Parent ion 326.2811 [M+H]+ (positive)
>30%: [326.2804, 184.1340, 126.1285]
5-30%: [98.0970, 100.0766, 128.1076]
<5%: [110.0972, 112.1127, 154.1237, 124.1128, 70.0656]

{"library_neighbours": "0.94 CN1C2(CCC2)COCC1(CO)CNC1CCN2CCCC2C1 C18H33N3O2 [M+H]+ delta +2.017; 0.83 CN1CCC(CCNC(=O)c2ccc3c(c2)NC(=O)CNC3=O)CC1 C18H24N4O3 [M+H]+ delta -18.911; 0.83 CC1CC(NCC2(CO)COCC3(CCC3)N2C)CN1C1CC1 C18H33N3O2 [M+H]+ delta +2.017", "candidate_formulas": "C18H35N3O2 (+2.8 ppm), C11H32FN9O (+7.5 ppm), C13H33F2N7 (-8.4 ppm), C23H35N (-9.6 ppm)", "formula": "C18H35N3O2", "fragments": "184.1340 C10H18NO2+; 154.1237 C9H16NO+; 128.1076 C7H14NO+; 126.1285 C8H16N+; 112.1127 C7H14N+; 110.0972 C7H12N+; 100.0766 C5H10NO+; 98.0970 C6H12N+", "rdbe": "3", "smiles": "CC(NCC1(CO)COCC2(CCC2)N1C)C1CCN(C)CC1", "instrument": "Bruker timsTOF Pro 2", "collision_energy": "20/40/60 eV combined", "ccs": "176.8"}
